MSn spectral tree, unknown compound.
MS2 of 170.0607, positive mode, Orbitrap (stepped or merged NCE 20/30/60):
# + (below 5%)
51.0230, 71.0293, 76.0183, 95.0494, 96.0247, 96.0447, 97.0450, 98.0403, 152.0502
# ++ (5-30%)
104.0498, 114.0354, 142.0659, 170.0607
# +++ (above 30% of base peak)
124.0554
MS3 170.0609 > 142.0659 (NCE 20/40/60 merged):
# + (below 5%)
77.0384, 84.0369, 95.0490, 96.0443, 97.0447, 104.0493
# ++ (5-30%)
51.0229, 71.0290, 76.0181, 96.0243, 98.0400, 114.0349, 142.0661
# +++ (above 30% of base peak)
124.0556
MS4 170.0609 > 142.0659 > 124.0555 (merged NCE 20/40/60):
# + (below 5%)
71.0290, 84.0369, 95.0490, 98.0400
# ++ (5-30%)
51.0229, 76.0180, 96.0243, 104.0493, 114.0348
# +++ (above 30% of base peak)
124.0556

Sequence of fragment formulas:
C8H9FNO2+ -(CO)-> C7H9FNO+ -(H2O)-> C7H7FN+
ADDUCT	[M+H]+
FORMULA	C8H8FNO2
NAME	potassium 2-(3-fluoropyridin-2-yl)propanoate
SMILES	CC(C(=O)O)c1ncccc1F
